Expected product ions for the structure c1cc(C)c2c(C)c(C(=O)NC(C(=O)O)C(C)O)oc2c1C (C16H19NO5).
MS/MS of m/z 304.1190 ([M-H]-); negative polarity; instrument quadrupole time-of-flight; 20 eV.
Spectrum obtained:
faint: 198.093 [C13H12NO-]. moderate: 242.082 [C14H12NO3-] 242.119 [C15H16NO2-] 304.119 [C16H18NO5-]. intense: 159.082 [C11H11O-] 216.103 [C13H14NO2-] 260.093 [C14H14NO4-].
